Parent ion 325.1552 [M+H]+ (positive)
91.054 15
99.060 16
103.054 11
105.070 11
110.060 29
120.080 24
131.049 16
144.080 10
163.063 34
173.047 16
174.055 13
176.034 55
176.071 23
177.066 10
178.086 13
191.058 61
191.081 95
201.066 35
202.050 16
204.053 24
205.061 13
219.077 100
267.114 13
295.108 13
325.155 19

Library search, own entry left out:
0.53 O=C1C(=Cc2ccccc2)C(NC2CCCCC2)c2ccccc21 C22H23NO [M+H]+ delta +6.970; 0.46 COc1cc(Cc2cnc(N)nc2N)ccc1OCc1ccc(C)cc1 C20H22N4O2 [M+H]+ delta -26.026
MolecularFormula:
C19H20N2O3
Interpreted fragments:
219.077 C11H11N2O3+; 191.081 C10H11N2O2+; 191.058 C10H9NO3+
Are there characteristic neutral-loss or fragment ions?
120.080 = phenylalanine immonium
Substructure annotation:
lactam, methoxy, benzene ring
Resolved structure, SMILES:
COc1ccc2c(c1OC)C(C)=NC(Cc1ccccc1)C(=O)N2
Which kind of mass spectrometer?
Orbitrap ID-X
Energy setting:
NCE 45%
